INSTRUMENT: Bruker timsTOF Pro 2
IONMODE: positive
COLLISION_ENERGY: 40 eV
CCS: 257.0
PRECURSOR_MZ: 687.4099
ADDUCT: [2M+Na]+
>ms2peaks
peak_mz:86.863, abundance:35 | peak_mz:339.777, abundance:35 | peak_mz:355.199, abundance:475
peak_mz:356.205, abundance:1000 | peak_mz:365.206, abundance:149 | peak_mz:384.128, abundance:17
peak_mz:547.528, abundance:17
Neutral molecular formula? C19H28N2O3. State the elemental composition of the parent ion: C38H56N4NaO6+. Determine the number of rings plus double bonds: 7.
